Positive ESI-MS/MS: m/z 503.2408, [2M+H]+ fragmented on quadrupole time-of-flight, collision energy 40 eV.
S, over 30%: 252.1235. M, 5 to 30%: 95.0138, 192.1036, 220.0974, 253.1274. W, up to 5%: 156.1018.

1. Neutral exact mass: 251.1158
2. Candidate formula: C13H17NO4
3. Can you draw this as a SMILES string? COC(=O)C1CCN(C(=O)c2ccoc2)CC1C
4. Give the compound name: methyl 1-(furan-3-carbonyl)-3-methylpiperidine-4-carboxylate
